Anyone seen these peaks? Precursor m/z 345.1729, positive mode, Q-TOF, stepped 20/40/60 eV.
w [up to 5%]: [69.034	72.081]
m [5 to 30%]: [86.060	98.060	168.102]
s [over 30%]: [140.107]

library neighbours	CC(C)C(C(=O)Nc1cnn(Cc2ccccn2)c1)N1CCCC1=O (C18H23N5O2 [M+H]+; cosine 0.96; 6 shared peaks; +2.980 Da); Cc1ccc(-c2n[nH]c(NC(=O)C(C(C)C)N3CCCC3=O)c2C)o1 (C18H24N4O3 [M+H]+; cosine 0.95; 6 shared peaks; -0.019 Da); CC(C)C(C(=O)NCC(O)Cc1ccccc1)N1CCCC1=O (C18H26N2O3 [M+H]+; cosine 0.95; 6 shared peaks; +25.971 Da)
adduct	[M+H]+
neutral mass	344.1649
candidate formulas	C18H21FN4O2 (+2.2 ppm), C16H31Cl2FO2 (-8.4 ppm), C15H22F6N2 (-9.0 ppm), C11H26FN4O5P (+9.1 ppm); 54 CHNOPSFCl formulas within 10 ppm
formula	C18H21FN4O2
diagnostic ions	72.081 = valine immonium
smiles	CC(C)C(C(=O)Nc1ccc(-n2cccn2)c(F)c1)N1CCCC1=O
